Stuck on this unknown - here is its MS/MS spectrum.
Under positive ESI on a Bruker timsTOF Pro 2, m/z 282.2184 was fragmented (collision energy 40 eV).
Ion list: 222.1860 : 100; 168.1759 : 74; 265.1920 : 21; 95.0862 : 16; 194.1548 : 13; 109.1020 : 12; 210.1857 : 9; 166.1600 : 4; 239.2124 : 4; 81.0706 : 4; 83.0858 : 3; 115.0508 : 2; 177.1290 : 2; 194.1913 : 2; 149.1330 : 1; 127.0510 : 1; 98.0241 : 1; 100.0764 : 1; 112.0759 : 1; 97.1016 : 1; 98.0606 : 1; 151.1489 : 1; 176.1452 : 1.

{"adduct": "[M+H]+", "formula": "C15H27N3O2", "smiles": "NC(=O)NCCC(=O)N1CCCC2(CCCCCC2)C1"}
